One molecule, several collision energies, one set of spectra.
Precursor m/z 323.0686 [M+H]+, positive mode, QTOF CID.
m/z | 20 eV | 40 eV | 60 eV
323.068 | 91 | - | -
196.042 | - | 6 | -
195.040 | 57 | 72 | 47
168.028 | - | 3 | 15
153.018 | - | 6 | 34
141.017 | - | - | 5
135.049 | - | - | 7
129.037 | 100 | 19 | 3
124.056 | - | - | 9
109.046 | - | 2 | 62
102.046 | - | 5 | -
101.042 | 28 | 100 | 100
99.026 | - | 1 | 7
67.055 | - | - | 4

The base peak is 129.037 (C6H9OS+) when the collision energy is low and 101.042 (C5H9S+) when it is high.
- Note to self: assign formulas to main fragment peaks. 195.040 C9H8FN2S+; 129.037 C6H9OS+; 109.046 C7H6F+; 101.042 C5H9S+
- Which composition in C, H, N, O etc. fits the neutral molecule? C15H15FN2OS2
- Identify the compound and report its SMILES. C1(C(=O)Nc2nc(-c3ccc(F)cc3)cs2)CCSCC1
